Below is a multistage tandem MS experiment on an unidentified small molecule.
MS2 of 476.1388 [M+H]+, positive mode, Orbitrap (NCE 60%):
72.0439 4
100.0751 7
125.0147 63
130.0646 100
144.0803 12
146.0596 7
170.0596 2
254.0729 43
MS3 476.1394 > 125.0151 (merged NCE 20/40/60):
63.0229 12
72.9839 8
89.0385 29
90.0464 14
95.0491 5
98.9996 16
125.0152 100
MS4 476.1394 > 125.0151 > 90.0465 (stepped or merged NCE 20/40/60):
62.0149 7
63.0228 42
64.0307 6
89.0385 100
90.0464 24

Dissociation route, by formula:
C23H27ClN3O4S+ -(C16H21N3O4S)-> C7H6Cl+ -(Cl)-> C7H6+
formula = C23H26ClN3O4S
smiles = CCN(CC)C(=O)Cn1cc(S(=O)(=O)CC(=O)NCc2ccccc2Cl)c2ccccc21
